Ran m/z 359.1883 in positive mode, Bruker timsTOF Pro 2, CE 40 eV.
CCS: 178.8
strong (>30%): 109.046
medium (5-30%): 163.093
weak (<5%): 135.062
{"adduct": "[M+H]+", "formula": "C19H23FN4O2", "precursor_ion": "C19H24FN4O2+", "smiles": "C1(c2c[nH]nn2)CN(C(=O)C2(Cc3cccc(F)c3)CCC2)CC1OC"}
